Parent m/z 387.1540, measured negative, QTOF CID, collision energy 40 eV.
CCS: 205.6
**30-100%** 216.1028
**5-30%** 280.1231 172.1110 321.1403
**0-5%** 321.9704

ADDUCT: [M+HCOO]-
FORMULA: C17H21F3N2O2
FRAGMENTS: 321.1403 C17H19F2N2O2-, 216.1028 C13H14NO2-
SMILES: CC(C)(C)c1ccc(C(=O)NCC(=O)N2CCC2C(F)(F)F)cc1
